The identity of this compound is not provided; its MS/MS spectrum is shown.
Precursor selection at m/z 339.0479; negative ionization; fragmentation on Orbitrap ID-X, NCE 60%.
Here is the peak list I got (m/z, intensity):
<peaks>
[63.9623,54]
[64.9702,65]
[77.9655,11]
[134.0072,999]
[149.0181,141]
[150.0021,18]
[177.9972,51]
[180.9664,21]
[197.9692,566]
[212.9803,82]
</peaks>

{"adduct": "[M-H]-", "precursor_ion": "C14H15N2O4S2-", "fragments": "212.9803 C7H5N2O2S2-, 197.9692 C7H4NO2S2-, 134.0072 C7H4NS-, 64.9702 HO2S-, 63.9623 O2S-", "formula": "C14H16N2O4S2", "rdbe": "8", "groups": "carboxylic acid, sulfonamide, pyridine, pyrrolidine, thiophene", "smiles": "CCC1C(C(=O)O)CCN1S(=O)(=O)c1cnc2ccsc2c1"}
